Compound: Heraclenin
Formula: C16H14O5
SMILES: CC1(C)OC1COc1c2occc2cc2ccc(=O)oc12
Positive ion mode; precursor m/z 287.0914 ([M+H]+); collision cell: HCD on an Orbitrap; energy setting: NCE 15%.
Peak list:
big peaks | 203.0340 [C11H7O4+]
mid-size peaks | 287.0915 [C16H15O5+], 269.0811 [C16H13O4+], 85.0648 [C5H9O+], 67.0542 [C5H7+]
small peaks | 243.0655 [C14H11O4+], 241.0862 [C15H13O3+], 227.0704 [C14H11O3+], 201.0184 [C11H5O4+]
